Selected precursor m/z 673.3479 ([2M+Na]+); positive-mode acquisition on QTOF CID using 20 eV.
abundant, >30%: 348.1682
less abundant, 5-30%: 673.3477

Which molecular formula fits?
C19H23N3O2
Give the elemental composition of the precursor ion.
C38H46N6NaO4+
Exercise: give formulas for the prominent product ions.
348.1682 C19H23N3NaO2+
Total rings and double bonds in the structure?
10
